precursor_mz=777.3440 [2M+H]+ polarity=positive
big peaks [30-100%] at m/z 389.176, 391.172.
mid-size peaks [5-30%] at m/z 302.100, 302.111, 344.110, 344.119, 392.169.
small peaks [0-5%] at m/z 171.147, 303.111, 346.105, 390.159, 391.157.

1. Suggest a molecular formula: C20H25ClN4O2
2. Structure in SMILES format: c1(Cl)cccc(-c2nc(C(=O)N3CCCCC3CC(=O)NCC)c(C)[nH]2)c1
3. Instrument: Bruker timsTOF Pro 2
4. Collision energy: 20/40/60 eV combined
5. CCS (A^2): 277.8
